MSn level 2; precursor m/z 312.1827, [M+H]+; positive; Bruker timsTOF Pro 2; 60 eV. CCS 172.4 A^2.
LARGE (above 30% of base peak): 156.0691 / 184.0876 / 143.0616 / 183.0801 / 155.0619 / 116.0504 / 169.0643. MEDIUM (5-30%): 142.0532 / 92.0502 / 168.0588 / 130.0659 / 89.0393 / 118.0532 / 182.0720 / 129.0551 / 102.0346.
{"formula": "C17H21N5O", "smiles": "Cc1ccc(Nc2cccc(C(=O)N3CCC(CN)C3)c2)nn1"}
